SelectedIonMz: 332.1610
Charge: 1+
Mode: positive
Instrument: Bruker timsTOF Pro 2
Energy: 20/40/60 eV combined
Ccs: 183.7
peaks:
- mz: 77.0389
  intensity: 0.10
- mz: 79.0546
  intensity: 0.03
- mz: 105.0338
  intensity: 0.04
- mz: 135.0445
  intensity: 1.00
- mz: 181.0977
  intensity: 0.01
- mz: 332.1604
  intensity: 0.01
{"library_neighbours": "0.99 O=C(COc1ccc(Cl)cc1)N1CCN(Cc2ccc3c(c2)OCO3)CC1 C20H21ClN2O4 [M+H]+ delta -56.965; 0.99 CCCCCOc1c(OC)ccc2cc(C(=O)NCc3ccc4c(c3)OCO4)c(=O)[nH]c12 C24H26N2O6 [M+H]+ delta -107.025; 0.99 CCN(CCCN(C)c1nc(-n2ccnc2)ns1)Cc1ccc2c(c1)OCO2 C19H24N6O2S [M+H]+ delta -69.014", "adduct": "[M+H]+", "neutral_mass": "331.1532", "formula": "C17H21N3O4", "fragments": "135.0445 C8H7O2+, 105.0338 C7H5O+, 79.0546 C6H7+, 77.0389 C6H5+", "smiles": "CCCc1noc(CCCC(=O)NCc2ccc3c(c2)OCO3)n1"}
